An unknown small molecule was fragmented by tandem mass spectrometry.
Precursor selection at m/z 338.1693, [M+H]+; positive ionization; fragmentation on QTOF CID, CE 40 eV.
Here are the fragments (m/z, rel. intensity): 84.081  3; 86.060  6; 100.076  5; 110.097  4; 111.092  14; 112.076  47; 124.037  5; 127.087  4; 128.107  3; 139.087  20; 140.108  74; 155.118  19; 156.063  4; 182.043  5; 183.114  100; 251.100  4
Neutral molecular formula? C14H22F3N3O3
Annotated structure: COC1(C(F)(F)F)CN(C(=O)NCC2(N3CCOCC3)CC2)C1
